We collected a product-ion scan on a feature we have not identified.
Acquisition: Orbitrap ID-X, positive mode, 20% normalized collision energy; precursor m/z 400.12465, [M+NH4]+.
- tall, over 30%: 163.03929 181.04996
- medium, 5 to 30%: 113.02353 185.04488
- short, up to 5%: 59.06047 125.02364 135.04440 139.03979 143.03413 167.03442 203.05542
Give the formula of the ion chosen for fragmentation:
C17H22NO10+
Exercise: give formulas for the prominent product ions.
185.04488 C8H9O5+, 181.04996 C9H9O4+, 163.03929 C9H7O3+
So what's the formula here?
C17H18O10
Count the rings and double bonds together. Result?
9
Compound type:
Cinnamic acids and derivatives / Hydroxycinnamic acids and derivatives
Substructure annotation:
carboxylic acid; ester; phenol; alcohol; benzene ring
Q: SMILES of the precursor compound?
O=C(C=Cc1ccc(O)c(O)c1)OC1C(O)C=C(C(=O)O)OC1C(O)CO
